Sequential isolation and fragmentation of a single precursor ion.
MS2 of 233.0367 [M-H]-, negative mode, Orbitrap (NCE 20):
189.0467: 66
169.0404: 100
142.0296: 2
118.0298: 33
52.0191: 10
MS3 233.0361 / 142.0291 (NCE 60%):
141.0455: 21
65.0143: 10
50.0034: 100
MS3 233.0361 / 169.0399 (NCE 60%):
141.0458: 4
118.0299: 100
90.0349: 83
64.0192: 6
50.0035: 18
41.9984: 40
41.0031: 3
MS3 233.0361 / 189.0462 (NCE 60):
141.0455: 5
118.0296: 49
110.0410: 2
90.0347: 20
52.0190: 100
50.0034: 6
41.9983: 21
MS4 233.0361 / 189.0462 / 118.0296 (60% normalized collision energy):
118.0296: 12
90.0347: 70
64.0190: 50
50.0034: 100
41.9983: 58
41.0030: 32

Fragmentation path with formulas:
C11H6FN2O3-, minus CHFO2 gives C10H5N2O-
C11H6FN2O3-, minus CO2 gives C10H6FN2O-
Which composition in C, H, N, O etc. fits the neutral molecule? C11H7FN2O3. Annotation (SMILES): O=C(O)c1ccc(=O)n(-c2ccccc2F)n1. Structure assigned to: 1-(2-FLUOROPHENYL)-6-OXO-1,6-DIHYDROPYRIDAZINE-3-CARBOXYLIC ACID.
